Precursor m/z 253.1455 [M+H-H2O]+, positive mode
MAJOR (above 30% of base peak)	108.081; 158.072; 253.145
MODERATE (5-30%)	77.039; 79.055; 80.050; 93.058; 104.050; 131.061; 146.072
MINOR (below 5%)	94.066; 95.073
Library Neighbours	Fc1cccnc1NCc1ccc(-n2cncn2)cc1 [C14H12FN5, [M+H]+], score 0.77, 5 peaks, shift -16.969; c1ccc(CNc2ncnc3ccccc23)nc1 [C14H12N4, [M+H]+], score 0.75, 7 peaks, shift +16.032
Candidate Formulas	C15H18N4O (+2.7 ppm), C11H23FO6 (+3.4 ppm), C10H18F4N4 (+7.5 ppm), C8H15FN10 (+8.4 ppm), C12H24F2O2S (+8.4 ppm); 16 CHNOPSFCl formulas within 10 ppm
Formula	C15H18N4O
Fragments	158.072 C9H8N3+, 108.081 C7H10N+, 93.058 C6H7N+, 79.055 C6H7+, 77.039 C6H5+
Diagnostic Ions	77.039 = phenyl
Smiles	OC1CN(Cc2ncnn2-c2ccccc2)CC12CC2
Instrument	Bruker timsTOF Pro 2
Collision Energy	stepped 20/40/60 eV
Ccs	155.8
